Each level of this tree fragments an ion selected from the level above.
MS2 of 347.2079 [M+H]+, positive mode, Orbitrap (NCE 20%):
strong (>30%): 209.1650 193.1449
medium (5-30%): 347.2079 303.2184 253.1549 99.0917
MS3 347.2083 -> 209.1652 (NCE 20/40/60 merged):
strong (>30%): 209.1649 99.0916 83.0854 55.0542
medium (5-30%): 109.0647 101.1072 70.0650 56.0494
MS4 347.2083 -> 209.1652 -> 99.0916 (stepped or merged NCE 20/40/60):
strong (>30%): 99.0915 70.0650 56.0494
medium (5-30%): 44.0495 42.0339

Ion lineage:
C18H27N4O3+ -(C6H6N2O2)-> C12H21N2O+ -(C7H10O)-> C5H11N2+
FORMULA: C18H26N4O3
SMILES: O=C(O)C(C(=O)N1CCN(CCc2cnccn2)CC1)C1CCCC1
